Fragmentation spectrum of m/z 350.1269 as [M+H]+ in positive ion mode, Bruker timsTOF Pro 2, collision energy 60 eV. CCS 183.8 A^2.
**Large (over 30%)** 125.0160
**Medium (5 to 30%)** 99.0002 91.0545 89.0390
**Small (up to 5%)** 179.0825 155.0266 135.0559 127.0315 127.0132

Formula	C17H20ClN3O3
Smiles	COc1c(Cl)cccc1CNC(=O)c1n[nH]c2c1CC(C)OC2C
